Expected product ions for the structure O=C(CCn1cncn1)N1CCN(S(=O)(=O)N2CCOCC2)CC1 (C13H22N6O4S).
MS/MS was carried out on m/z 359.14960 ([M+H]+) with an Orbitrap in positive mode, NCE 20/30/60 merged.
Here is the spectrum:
TALL, > 30 %: 290.11699; 359.14912; 114.05456; 124.05047
MEDIUM, 5–30 %: 55.01758; 56.04914; 86.05958; 70.02832; 84.04391; 88.07526
SHORT, ≤ 5 %: 83.05995; 149.03759; 70.03960; 236.10641; 85.05173; 111.05483
